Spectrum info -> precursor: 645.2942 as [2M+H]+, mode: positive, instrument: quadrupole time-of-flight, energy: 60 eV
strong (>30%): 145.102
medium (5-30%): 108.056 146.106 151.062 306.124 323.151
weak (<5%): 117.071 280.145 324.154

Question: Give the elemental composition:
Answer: C18H18N4O2
Question: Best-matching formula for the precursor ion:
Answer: C36H37N8O4+
Question: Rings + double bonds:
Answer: 12
Question: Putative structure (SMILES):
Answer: NC(=O)c1c[nH]c(-c2noc(C3CCc4ccccc4CC3)n2)c1
